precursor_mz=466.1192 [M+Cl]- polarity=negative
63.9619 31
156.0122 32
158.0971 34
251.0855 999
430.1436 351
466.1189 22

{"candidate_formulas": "C19H22ClF4N5 (-0.4 ppm), C13H24ClF2N7O5 (+0.6 ppm), C12H24F2N7O6P (+1.0 ppm), C17H35ClNO3PS2 (+3.1 ppm), C21H25N3O5S (-3.9 ppm); 91 CHNOPSFCl formulas within 5 ppm", "formula": "C21H25N3O5S", "smiles": "COc1cc(NC(=O)N2CC3CC2CC3NS(=O)(=O)c2ccccc2)cc(OC)c1", "instrument": "Orbitrap ID-X", "collision_energy": "NCE 15/20/60 merged"}
